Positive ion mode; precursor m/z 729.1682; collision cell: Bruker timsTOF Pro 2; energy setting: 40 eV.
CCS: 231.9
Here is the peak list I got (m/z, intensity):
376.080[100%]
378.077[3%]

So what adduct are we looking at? [2M+Na]+
Deduce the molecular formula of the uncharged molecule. C17H17F2NO3S
